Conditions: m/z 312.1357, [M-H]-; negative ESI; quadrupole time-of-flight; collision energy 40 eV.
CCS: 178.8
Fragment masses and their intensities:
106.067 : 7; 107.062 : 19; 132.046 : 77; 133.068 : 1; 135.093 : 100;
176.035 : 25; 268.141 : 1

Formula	C17H19N3O3
Name	4-methyl-3-[2-methyl-4-(propan-2-yl)pyrimidine-5-amido]benzoic acid
Smiles	c1(C(=O)Nc2cc(C(=O)O)ccc2C)cnc(C)nc1C(C)C
